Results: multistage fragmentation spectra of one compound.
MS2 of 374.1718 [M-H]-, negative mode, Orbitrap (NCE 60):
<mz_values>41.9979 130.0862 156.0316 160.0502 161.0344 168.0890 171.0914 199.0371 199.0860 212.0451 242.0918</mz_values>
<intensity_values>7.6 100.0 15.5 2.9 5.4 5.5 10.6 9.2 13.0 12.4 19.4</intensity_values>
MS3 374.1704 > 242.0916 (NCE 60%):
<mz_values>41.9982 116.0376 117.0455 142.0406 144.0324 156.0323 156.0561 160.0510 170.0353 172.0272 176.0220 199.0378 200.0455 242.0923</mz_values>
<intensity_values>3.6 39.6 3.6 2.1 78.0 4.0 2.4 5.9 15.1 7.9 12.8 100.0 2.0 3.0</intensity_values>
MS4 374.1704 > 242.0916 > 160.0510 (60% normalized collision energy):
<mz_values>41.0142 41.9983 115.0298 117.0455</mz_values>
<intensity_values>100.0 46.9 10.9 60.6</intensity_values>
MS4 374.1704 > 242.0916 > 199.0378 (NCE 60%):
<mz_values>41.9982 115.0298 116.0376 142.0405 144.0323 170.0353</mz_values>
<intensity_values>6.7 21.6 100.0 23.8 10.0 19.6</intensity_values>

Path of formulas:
C19H24N3O5- -(C6H12O3)-> C13H12N3O2- -(C3H7)-> C10H5N3O2-
Identify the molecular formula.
C19H25N3O5
Name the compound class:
Carboxylic acids and derivatives
Q: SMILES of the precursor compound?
CC(C)CC(NC(=O)C(C(C)C)n1c(=O)[nH]c2ccccc2c1=O)C(=O)O
Record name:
EiM07-17670
